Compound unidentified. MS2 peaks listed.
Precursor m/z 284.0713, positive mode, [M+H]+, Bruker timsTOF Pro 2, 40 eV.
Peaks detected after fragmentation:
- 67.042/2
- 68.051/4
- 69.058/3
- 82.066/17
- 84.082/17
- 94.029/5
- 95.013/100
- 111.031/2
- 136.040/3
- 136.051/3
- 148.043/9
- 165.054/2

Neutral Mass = 283.0627
Precursor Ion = C11H14N3O4S+
Fragments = 148.043 C5H10NO2S+, 136.051 C6H6N3O+
Formula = C11H13N3O4S
Rdbe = 7
Groups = sulfonamide; furan
Smiles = CC1(S(=O)(=O)NCc2noc(-c3ccco3)n2)CC1
Name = N-{[5-(furan-2-yl)-1,2,4-oxadiazol-3-yl]methyl}-1-methylcyclopropane-1-sulfonamide
